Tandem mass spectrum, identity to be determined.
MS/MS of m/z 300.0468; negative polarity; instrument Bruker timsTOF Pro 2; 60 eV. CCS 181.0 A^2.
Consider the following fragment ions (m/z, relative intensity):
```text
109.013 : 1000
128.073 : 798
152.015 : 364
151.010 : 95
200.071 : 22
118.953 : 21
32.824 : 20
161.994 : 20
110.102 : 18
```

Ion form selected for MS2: [M-H]-. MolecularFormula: C13H16ClNO3S. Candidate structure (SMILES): O=C(O)C1CCCN(C(=O)CCc2cc(Cl)cs2)C1.
